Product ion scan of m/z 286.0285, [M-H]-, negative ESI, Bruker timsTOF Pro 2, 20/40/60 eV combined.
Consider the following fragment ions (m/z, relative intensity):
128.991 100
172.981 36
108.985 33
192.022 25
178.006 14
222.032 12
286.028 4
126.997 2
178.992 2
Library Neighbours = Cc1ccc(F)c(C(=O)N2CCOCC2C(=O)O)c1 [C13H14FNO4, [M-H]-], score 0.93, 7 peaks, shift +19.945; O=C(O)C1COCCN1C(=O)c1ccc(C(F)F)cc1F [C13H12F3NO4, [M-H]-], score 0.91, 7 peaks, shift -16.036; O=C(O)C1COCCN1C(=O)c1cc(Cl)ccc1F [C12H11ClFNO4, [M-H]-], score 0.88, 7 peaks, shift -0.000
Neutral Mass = 287.0361
Candidate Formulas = C12H11ClFNO4 (-1.0 ppm), C13H12ClF2NS (+3.7 ppm), C10H10ClF4NO2 (+7.5 ppm); 47 CHNOPSFCl formulas within 10 ppm
Formula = C12H11ClFNO4
Precursor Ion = C12H10ClFNO4-
Fragments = 222.032 C11H9ClNO2-, 192.022 C10H7ClNO-, 178.006 C9H5ClNO-, 128.991 C6H3ClF-, 108.985 C6H2Cl-
Groups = carboxylic acid, amide, benzene ring, morpholine, aryl fluoride, aryl chloride
Smiles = O=C(O)C1COCCN1C(=O)c1ccc(Cl)cc1F
